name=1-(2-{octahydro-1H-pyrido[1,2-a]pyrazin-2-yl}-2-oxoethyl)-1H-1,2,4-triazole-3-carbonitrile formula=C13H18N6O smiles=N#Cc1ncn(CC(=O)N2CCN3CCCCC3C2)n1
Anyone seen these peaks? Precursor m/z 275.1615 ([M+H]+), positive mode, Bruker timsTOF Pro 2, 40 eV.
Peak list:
|M/Z|RelativeIntensity %|
|-----|-----|
|98.0970|100|
|139.1236|77|
|232.1202|61|
|178.0732|57|
|275.1620|53|
|141.1394|50|
|134.0468|40|
|138.1156|32|
|110.0975|22|
|96.0817|20|
|137.1079|19|
|84.0812|17|
